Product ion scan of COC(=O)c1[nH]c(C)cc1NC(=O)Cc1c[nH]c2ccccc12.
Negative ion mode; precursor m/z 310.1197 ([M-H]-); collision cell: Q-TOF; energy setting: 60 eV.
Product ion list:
78.035	4	C5H4N-
93.046	2	C5H5N2-
105.046	10	C6H5N2-
116.051	100	C8H6N-
121.039	4	C6H5N2O-
128.050	11	C9H6N-
130.065	3	C9H8N-
133.041	2	C7H5N2O-
134.048	11	C7H6N2O-
141.047	4
162.043	3	C8H6N2O2-
220.087	2	C14H10N3-
Collision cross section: 172.7
